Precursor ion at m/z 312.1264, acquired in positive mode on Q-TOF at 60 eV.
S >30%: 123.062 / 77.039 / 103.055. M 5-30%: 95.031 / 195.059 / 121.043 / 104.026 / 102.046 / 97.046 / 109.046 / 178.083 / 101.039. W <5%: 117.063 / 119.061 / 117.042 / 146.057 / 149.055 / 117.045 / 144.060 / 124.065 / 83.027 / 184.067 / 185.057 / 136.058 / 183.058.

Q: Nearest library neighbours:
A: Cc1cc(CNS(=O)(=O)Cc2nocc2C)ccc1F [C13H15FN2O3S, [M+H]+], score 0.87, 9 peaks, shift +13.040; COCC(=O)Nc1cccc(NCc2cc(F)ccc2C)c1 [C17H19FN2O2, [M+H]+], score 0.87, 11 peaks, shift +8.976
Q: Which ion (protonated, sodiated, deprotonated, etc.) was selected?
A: [M+H]+
Q: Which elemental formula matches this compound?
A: C16H14FN5O
Q: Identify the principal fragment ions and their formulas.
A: 123.062 C8H8F+, 109.046 C7H6F+, 97.046 C6H6F+, 95.031 C6H4F+, 77.039 C6H5+
Q: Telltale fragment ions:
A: 109.046 = fluorobenzyl; 77.039 = phenyl
Q: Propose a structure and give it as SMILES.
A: Cc1cc(CNC(=O)c2ccc(-n3cnnn3)cc2)ccc1F
